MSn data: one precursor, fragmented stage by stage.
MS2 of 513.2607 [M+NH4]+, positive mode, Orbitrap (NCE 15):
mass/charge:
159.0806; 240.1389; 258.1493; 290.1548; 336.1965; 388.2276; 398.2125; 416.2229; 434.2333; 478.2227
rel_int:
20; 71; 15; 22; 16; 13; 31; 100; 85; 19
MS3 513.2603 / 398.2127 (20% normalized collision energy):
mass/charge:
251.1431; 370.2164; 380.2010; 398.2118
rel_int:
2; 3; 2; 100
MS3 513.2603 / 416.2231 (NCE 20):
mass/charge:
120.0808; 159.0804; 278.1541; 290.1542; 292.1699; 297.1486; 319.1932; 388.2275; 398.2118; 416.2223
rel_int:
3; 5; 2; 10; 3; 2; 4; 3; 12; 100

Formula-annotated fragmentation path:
C28H37N2O7+, minus CH7NO4 gives C27H30NO3+
1. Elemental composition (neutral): C28H33NO7
2. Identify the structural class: Alkaloids and derivatives / Cytochalasans
3. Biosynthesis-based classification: Alkaloids / Pseudoalkaloids / Cytochalasan alkaloids
4. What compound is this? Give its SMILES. CC1CC=CC2C3OC3(C)C(C)C3C(Cc4ccccc4)NC(=O)C23OC(=O)OC=CC(C)(O)C1=O
5. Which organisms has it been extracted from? Mariannaea elegans, Aspergillus flavipes, Aspergillus clavatus and 3 more
